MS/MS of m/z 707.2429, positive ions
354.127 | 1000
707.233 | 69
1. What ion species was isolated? [2M+H]+
2. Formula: C16H17F2N3O4
3. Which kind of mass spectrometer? Bruker timsTOF Pro 2
4. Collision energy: 20 eV
5. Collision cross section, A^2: 241.8
